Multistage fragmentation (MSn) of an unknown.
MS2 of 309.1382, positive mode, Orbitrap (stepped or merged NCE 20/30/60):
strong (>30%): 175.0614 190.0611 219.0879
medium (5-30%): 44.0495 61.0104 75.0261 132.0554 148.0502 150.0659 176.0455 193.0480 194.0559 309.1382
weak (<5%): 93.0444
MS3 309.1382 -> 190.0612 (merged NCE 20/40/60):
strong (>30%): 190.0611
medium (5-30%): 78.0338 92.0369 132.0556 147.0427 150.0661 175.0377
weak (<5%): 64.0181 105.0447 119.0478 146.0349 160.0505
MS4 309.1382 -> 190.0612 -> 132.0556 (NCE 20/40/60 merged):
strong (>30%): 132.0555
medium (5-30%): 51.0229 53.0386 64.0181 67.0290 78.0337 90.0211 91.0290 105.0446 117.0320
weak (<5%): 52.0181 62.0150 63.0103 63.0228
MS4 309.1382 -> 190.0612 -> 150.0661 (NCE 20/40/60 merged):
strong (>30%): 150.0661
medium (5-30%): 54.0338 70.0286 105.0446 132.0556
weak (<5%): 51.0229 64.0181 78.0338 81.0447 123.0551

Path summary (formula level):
C14H21N4O2S+ -(C5H13NS)-> C9H8N3O2+ -(C2H2O2)-> C7H6N3+
C14H21N4O2S+ -(C5H13NS)-> C9H8N3O2+ -(C2O)-> C7H8N3O+
ADDUCT: [M+H]+
FORMULA: C14H20N4O2S
SMILES: COc1c(C(=O)NCCSC(C)C)cnc2c1cnn2C
